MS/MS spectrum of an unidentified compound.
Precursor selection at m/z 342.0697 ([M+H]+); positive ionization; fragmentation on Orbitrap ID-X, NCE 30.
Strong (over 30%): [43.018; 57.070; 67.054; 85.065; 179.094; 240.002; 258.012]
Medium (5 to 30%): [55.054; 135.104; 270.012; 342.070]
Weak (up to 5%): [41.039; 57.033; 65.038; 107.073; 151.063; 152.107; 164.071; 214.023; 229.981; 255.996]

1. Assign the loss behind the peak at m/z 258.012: C5H8O
2. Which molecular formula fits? C15H20BrNO3
3. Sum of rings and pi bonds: 6
4. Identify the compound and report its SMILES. CCN(c1cc(Br)cc(C(=O)O)c1C)C1CCOCC1
